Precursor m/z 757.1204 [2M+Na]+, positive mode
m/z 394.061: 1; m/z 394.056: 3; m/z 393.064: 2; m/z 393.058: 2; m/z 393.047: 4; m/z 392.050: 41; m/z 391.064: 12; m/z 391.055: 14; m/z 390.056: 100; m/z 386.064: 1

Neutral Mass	367.0645
Formula	C17H18ClNO4S
Instrument	Bruker timsTOF Pro 2
Collision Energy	20 eV
Ccs	259.2
